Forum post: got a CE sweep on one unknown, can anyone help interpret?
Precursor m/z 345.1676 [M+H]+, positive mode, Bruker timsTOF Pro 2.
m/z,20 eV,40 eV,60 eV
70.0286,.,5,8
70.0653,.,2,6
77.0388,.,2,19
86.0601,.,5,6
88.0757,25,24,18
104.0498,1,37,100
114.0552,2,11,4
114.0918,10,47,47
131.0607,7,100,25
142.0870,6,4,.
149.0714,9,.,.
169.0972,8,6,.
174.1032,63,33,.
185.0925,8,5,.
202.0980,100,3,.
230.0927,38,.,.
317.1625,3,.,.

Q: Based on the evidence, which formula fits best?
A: C16H20N6O3
Q: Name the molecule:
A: N-[1-(morpholin-4-yl)-1-oxopropan-2-yl]-2-(5-phenyl-2H-1,2,3,4-tetrazol-2-yl)acetamide
Q: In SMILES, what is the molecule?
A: CC(NC(=O)Cn1nnc(-c2ccccc2)n1)C(=O)N1CCOCC1
